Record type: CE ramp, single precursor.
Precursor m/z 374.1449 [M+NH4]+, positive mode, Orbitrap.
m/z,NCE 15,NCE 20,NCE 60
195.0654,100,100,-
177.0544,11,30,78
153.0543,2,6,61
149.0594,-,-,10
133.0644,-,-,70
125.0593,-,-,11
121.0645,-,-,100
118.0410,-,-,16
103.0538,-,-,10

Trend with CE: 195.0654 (C10H11O4+) dominant early, 121.0645 (C8H9O+) dominant late.
Identify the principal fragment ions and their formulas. 195.0654 C10H11O4+; 177.0544 C10H9O3+; 153.0543 C8H9O3+; 133.0644 C9H9O+; 125.0593 C7H9O2+; 121.0645 C8H9O+; 118.0410 C8H6O+
Determine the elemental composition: C16H20O9
Compound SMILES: C(=Cc1ccc(OC)cc1OC1OC(CO)C(O)C(O)C1O)C(=O)O
